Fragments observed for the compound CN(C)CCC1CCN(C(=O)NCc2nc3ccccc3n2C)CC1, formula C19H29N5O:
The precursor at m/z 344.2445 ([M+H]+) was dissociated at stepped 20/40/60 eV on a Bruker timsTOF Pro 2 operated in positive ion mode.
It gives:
strong (>30%): 112.1124 [C7H14N+] 145.0766 [C9H9N2+] 188.0826 [C10H10N3O+]
medium (5-30%): 157.1711 [C9H21N2+]
weak (<5%): 128.0496 [C9H6N+] 183.1502 [C10H19N2O+] 344.2444 [C19H30N5O+]
CCS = 190.1
